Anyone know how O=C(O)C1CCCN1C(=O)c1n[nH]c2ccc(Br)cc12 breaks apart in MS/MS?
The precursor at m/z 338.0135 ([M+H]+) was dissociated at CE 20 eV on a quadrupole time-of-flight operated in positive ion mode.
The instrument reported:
> 70.0662 10 [C4H8N+]
> 116.0708 18 [C5H10NO2+]
> 222.9501 45 [C8H4BrN2O+]
> 292.0086 100 [C12H11BrN3O+]
> 338.0131 18 [C13H13BrN3O3+]
